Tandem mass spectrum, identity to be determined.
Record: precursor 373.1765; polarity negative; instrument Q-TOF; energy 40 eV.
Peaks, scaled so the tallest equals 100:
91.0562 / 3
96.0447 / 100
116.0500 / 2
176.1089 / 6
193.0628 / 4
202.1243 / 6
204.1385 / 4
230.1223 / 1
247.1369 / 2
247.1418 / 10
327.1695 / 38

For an [M+HCOO]- ion, the uncharged species has mass 373.1765 - 44.9982 = 328.1783 Da.
Against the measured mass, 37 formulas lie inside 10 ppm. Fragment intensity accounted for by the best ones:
C19H24N2O3 -1.2 ppm, 99%
C15H20N8O +7.0 ppm, 100%
C17H21FN6 -8.8 ppm, 100%
Coverage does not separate C19H24N2O3 from C15H20N8O; the formula is C19H24N2O3 (-1.2 ppm, RDBE 9).
Major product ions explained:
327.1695 C19H23N2O3-, loss of formic acid from the adduct (CH2O2)
204.1385 C13H18NO-, loss of C7H7NO4
202.1243 C13H16NO-, loss of C7H9NO4
193.0628 C9H9N2O3-, loss of C11H16O2
176.1089 C11H14NO-, loss of C9H11NO4
96.0447 C5H6NO-, loss of C15H19NO4
91.0562 C7H7-, loss of C13H18N2O5
Fragments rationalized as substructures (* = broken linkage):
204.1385 *C(C)NC(=O)c1ccccc1CC(C)C
202.1243 *C(C)NC(=O)c1ccccc1CC(C)C
193.0628 *C(=O)NC(C)C(=O)NCc1ccco1
176.1089 *NC(=O)c1ccccc1CC(C)C
Structure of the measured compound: N-[(furan-2-yl)methyl]-2-{[2-(2-methylpropyl)phenyl]formamido}propanamide, C19H24N2O3, CC(C)Cc1ccccc1C(=O)NC(C)C(=O)NCc1ccco1.
